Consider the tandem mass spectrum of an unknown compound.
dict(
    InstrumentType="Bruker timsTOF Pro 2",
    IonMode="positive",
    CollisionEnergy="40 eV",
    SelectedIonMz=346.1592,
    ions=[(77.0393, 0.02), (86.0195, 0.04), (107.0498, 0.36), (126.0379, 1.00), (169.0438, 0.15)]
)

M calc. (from [M+H]+): 346.1592 - 1.0073 = 345.1519 Da
There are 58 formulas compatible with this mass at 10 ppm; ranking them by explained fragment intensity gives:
C11H23N9S2 +0.4 ppm, 100%
C18H23N3O2S +2.4 ppm, 100%
C13H24ClN7S +4.9 ppm, 100%
Fragments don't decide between C18H23N3O2S and C11H23N9S2 here. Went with C18H23N3O2S (+2.4 ppm, RDBE 9).
Which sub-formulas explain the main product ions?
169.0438 C7H9N2OS+, loss of C11H15NO
126.0379 C6H8NS+, loss of C12H16N2O2
107.0498 C7H7O+, loss of C11H17N3OS
Cleavage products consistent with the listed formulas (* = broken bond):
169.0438 *C(=O)NCc1nc(C)c(C)s1
126.0379 *Cc1nc(C)c(C)s1
107.0498 *Cc1ccccc1O*
Confirmed: Cc1nc(CNC(=O)N2Cc3ccccc3OC(C)(C)C2)sc1C (C18H23N3O2S).
